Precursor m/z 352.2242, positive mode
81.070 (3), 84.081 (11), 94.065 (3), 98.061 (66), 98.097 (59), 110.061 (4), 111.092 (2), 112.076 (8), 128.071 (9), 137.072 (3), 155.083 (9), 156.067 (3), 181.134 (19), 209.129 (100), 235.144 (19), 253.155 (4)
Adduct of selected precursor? [M+H]+. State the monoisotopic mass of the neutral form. 351.2158. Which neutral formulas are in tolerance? C11H29N9O2S (+1.2 ppm), C18H29N3O4 (+3.2 ppm), C19H30FN3S (+7.1 ppm), C18H32ClF2NO (+8.2 ppm), C23H29NO2 (-8.3 ppm); 25 CHNOPSFCl formulas within 10 ppm. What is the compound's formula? C18H29N3O4. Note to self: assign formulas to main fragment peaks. 235.144 C13H19N2O2+, 209.129 C11H17N2O2+, 181.134 C10H17N2O+, 98.097 C6H12N+, 98.061 C5H8NO+. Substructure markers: 84.081 = tetrahydropyridinium (piperidine type). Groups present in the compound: carboxylic acid; amide; urea; piperidine; pyrrolidine. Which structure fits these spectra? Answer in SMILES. O=C(NC1(C(=O)O)CCCCC1)C1CCCN(C(=O)N2CCCC2)C1. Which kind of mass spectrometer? Bruker timsTOF Pro 2. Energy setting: 40 eV. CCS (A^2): 185.5.
